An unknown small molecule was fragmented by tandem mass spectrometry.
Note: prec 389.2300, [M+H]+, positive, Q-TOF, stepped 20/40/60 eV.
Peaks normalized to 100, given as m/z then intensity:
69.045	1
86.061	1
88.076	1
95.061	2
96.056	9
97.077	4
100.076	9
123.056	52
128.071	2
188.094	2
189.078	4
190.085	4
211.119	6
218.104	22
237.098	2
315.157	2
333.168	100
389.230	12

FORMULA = C19H28N6O3
SMILES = CCc1c(C(=O)Nc2cnn(CC(=O)N3CCOCC3)c2)cnn1C(C)(C)C
